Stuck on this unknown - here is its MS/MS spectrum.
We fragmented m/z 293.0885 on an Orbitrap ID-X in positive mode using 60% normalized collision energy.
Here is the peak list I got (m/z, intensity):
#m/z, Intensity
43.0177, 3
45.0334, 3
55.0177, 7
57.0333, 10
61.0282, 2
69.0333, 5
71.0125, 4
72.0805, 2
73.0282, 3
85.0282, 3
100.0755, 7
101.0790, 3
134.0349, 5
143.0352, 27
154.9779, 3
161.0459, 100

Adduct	[M+H]+
Precursor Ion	C12H13N4O5+
Fragments	161.0459 C7H5N4O+, 143.0352 C7H3N4+, 134.0349 C6H4N3O+, 57.0333 C3H5O+, 55.0177 C3H3O+
Neutral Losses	C5H8O4 (an anhydropentose) to 161.0459
Formula	C12H12N4O5
Rdbe	9
Groups	alcohol; nitrile; pyrimidine
Smiles	N#Cc1cn(C2OC(CO)C(O)C2O)c2nc[nH]c(=O)c12
Name	Jaspamycin
